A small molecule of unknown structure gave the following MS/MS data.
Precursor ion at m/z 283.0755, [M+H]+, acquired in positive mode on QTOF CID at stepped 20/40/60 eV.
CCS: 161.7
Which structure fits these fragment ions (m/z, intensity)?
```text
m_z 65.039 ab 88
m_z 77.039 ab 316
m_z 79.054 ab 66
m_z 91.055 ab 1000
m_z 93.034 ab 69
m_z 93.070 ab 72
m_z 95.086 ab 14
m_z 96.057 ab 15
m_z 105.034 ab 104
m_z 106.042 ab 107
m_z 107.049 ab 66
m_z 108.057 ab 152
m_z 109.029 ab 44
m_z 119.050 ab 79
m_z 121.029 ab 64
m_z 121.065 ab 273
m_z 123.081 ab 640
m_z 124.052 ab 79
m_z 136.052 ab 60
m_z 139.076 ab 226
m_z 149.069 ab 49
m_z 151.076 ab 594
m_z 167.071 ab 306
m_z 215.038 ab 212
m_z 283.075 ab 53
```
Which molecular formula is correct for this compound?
C12H14N2O4S
Name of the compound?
1-(2,5-dimethoxy-4-methylbenzenesulfonyl)-1H-imidazole
Elucidated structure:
COc1cc(S(=O)(=O)n2ccnc2)c(OC)cc1C
